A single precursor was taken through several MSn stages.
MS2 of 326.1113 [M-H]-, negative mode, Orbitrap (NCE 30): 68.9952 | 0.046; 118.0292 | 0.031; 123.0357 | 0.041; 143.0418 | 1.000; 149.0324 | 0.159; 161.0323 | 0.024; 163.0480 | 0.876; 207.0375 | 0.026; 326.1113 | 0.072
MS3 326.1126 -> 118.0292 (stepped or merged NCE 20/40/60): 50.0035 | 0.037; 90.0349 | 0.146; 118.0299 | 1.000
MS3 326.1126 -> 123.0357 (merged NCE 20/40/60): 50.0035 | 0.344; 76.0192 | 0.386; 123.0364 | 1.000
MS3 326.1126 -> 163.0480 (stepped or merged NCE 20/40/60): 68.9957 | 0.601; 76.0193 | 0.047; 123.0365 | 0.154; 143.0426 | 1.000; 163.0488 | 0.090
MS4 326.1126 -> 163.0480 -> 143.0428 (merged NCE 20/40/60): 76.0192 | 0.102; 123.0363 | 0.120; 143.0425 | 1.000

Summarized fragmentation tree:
C15H15F3N3O2- -(C8H11F3N2O)-> C7H4NO-
C15H15F3N3O2- -(C9H11F2NO2)-> C6H4FN2-
C15H15F3N3O2- -(C9H9NO2)-> C6H6F3N2- -(FH)-> C6H5F2N2-
Formula	C15H16F3N3O2
Smiles	COc1ccc(CNC(=O)Cn2nc(C(F)(F)F)cc2C)cc1
Name	N-(4-methoxybenzyl)-2-[5-methyl-3-(trifluoromethyl)-1H-pyrazol-1-yl]acetamide
